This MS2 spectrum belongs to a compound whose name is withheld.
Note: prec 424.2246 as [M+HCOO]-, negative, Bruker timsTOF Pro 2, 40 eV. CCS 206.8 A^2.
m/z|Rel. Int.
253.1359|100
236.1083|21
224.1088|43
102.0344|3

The [M+HCOO]- assignment implies a neutral mass of 424.2246 - 44.9982 = 379.2264 Da.
Of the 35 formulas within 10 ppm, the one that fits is C23H29N3O2 (+1.1 ppm, RDBE 11).
Product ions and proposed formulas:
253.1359 C16H17N2O-, loss of C8H13NO3
236.1083 C16H14NO-, loss of C8H16N2O3
224.1088 C15H14NO-, loss of C9H16N2O3
102.0344 C7H4N-, loss of C17H26N2O4
Fragment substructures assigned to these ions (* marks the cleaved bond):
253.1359 *NCCC(=O)NC(c1ccccc1)c1ccccc1
236.1083 *CCC(=O)NC(c1ccccc1)c1ccccc1
224.1088 *CC(=O)NC(c1ccccc1)c1ccccc1
Note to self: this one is c1ccccc1C(NC(=O)CCNC(=O)NC1CCCCC1)c1ccccc1, C23H29N3O2.
